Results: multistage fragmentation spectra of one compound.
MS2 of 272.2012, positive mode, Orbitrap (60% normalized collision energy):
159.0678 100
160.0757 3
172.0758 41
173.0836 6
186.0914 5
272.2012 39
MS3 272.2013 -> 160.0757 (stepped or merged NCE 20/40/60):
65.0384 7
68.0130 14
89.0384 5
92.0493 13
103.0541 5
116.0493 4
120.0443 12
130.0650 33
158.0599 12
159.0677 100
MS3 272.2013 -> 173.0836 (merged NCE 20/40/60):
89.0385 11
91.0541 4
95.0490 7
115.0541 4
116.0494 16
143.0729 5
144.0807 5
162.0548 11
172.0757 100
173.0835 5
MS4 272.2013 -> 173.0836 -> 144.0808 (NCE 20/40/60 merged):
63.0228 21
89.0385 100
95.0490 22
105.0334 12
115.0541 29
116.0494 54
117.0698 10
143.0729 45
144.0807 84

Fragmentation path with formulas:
C18H26NO+ -(C8H16)-> C10H10NO+
C18H26NO+ -(C7H15)-> C11H11NO+ -(CHO)-> C10H10N+
- Anyone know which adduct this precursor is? [M+H]+
- State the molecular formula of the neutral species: C18H25NO
- What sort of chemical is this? Quinolines and derivatives
- Best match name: 2-Nonylquinolin-4(1h)-One
- Report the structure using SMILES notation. CCCCCCCCCc1cc(=O)c2ccccc2[nH]1
- Organisms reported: Ruta graveolens, Pseudomonas aeruginosa
